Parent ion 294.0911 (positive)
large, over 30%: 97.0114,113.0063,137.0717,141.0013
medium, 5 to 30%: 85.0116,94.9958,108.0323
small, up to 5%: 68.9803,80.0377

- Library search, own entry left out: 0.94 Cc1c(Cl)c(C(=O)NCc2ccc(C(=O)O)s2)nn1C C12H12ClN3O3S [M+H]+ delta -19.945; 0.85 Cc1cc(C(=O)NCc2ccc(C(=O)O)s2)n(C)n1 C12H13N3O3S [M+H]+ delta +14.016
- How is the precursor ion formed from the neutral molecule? [M+H]+
- What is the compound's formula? C13H15N3O3S
- Precursor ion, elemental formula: C13H16N3O3S+
- SMILES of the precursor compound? CCCc1cc(C(=O)NCc2ccc(C(=O)O)s2)[nH]n1
- Instrument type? Bruker timsTOF Pro 2
- Which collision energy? 60 eV
- Collision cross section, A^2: 174.2
